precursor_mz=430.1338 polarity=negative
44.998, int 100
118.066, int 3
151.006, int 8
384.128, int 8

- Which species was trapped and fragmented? [M+HCOO]-
- Top-ranked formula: C21H21ClFN3O
- Determine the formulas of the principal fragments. 384.128 C21H20ClFN3O-; 151.006 C7H4ClN2-
- Can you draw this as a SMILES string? N#Cc1cc(Cl)ccc1N1CCC(C(=O)NCCc2ccccc2F)CC1
- Which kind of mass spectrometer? Orbitrap ID-X
- CE: merged NCE 15/20/60
